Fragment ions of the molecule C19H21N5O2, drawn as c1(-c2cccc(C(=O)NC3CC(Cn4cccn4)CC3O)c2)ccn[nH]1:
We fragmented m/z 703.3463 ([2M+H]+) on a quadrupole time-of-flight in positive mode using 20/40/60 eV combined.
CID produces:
High (above 30% of base peak): m/z 352.177 [C19H22N5O2+]
Mid (5-30%): m/z 171.056 [C10H7N2O+], 334.166 [C19H20N5O+]
Low (below 5%): m/z 143.062 [C9H7N2+], 165.105
Collision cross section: 274.5
